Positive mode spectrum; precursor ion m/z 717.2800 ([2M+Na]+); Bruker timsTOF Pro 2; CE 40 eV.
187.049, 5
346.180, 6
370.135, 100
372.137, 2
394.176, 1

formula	C15H20F3N3O3
